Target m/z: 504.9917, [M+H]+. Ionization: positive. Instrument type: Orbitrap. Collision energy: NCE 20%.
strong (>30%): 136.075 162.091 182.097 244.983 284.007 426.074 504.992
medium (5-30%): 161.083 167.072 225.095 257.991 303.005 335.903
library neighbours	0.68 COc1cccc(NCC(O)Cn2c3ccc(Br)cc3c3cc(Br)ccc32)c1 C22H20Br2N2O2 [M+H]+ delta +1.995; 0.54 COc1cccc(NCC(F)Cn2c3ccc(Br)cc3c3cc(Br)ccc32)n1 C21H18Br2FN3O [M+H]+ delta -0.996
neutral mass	503.9848
formula	C22H19Br2FN2O
precursor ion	C22H20Br2FN2O+
fragments	284.007 C15H11BrN+; 244.983 C12H8BrN+; 162.091 C10H12NO+
name	P7C3-A20
smiles	c1cc2c(cc1Br)c1cc(Br)ccc1n2CC(F)CNc1cccc(OC)c1
